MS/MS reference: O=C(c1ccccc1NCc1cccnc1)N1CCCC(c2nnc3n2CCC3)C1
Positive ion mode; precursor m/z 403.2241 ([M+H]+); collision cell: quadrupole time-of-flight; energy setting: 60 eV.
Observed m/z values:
productMz = [92.0508, 106.0299, 124.0877, 132.0454, 136.0878, 156.0819, 164.1192, 166.0665, 176.1190, 181.0768, 182.0843, 183.0924, 184.0768, 193.1455, 209.0717, 211.0875];
abundance = [534, 112, 171, 633, 363, 80, 933, 345, 74, 152, 218, 278, 138, 532, 137, 999];
annotation = ["C6H6N+", "", "C6H10N3+", "C8H6NO+", "C7H10N3+", "C11H10N+", "C9H14N3+", "C12H8N+", "C10H14N3+", "C12H9N2+", "C12H10N2+", "C12H11N2+", "C12H10NO+", "C10H17N4+", "C13H9N2O+", "C13H11N2O+"]
Ion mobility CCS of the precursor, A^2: 193.3
